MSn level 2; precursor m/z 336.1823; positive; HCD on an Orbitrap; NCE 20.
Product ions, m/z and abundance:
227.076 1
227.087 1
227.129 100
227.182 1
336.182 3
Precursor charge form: [M+H]+. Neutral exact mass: 335.1746. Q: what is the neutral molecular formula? C19H21N5O. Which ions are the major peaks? 227.129 C13H15N4+. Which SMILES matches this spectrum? Cc1cnccc1OCC1CCN(c2ncnc3cnccc23)CC1.
